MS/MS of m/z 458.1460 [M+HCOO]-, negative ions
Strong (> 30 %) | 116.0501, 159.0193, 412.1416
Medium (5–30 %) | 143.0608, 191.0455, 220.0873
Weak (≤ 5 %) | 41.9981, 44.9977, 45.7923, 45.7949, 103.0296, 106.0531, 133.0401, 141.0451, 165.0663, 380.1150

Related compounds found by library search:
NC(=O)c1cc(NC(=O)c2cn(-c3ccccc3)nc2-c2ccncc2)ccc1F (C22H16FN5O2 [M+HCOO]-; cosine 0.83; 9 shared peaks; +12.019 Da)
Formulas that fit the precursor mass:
C18H19F4N5O2 (+0.7 ppm), C15H20F5N5O3 (-2.0 ppm), C23H19N5O3 (-2.4 ppm), C15H21ClFN9O2 (-3.1 ppm); 73 CHNOPSFCl formulas within 5 ppm
Determine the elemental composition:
C23H19N5O3
SMILES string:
COC(=O)Nc1ccc(NC(=O)c2cn(-c3ccccc3)nc2-c2cccnc2)cc1
MS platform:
Orbitrap ID-X, MSn scans merged into one pseudo-MS2
CE:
NCE 15/20/40/60 merged
